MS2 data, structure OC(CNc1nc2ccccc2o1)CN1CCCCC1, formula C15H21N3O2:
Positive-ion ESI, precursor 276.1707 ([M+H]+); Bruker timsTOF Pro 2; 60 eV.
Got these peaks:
147.0558 54 C8H7N2O+
134.0505 6
124.1124 26 C8H14N+
120.0449 11 C7H6NO+
119.0371 10 C7H5NO+
98.0971 100 C6H12N+
96.0813 18 C6H10N+
94.0658 11 C6H8N+
93.0343 10
90.0345 6 C6H4N+
77.0391 20 C6H5+
70.0659 12 C4H8N+
